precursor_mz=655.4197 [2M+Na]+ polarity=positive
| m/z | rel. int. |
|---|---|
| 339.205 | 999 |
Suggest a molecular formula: C19H28N2O2. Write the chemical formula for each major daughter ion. 339.205 C19H28N2NaO2+. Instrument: Bruker timsTOF Pro 2. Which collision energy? 60 eV. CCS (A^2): 258.6.
